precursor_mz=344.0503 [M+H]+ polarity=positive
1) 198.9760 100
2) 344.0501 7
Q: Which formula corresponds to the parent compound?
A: C14H18BrNO4
Q: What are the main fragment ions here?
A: 198.9760 C8H8BrO+
Q: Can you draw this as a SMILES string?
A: COC(=O)C1CC(O)CN1Cc1ccc(OC)cc1Br
Q: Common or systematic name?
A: methyl (2S,4R)-1-[(2-bromo-4-methoxyphenyl)methyl]-4-hydroxypyrrolidine-2-carboxylate
Q: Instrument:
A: Bruker timsTOF Pro 2
Q: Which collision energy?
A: 20 eV
